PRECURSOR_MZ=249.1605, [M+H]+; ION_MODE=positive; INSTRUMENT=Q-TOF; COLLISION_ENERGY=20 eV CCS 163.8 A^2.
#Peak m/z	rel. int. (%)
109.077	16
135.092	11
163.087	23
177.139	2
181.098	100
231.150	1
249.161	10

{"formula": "C14H20N2O2", "precursor_ion": "C14H21N2O2+", "smiles": "CC(O)C(=O)Nc1cccc(NC2CCCC2)c1"}
